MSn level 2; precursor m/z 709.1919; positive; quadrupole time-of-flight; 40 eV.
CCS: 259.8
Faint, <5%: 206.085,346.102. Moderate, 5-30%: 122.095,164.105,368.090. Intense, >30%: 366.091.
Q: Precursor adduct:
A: [2M+Na]+
Q: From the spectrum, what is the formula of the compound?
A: C16H22ClNO3S
Q: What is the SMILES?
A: CC(c1ccc(Cl)cc1)S(=O)(=O)CC(=O)N1CCCC1(C)C
